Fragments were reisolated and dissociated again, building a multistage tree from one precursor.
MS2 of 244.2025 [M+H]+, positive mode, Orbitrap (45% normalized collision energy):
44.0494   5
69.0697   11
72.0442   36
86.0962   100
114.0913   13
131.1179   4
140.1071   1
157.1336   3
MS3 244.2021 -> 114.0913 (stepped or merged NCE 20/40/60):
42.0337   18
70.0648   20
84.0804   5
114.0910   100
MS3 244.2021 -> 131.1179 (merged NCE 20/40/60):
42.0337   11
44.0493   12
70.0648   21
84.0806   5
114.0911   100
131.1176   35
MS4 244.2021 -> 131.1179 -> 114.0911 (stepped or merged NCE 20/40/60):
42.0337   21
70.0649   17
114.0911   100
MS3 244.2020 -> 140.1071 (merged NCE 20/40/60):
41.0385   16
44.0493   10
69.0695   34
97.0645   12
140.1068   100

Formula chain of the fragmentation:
C12H26N3O2+ -(C6H14N2O)-> C6H12NO+
C12H26N3O2+ -(C6H11NO)-> C6H15N2O+ -(H3N)-> C6H12NO+
C12H26N3O2+ -(C4H12N2O)-> C8H14NO+
Formula	C12H25N3O2
Smiles	CCC(C)C(N)C(=O)NCCN1CCOCC1
